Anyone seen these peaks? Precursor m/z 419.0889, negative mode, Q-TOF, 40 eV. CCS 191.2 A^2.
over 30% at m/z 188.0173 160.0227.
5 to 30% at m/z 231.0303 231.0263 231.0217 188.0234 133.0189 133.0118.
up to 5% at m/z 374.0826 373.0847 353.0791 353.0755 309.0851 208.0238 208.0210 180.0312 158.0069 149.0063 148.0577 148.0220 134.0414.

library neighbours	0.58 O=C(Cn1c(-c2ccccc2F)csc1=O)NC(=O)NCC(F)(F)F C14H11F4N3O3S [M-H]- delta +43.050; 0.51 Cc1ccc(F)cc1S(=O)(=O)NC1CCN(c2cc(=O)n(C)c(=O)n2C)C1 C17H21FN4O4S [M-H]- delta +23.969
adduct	[M+HCOO]-
neutral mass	374.0901
formula	C19H16F2N2O2S
smiles	O=C(Cn1c(-c2ccccc2F)csc1=O)NCCc1ccc(F)cc1
name	2-[4-(2-fluorophenyl)-2-oxo-2,3-dihydro-1,3-thiazol-3-yl]-N-[2-(4-fluorophenyl)ethyl]acetamide
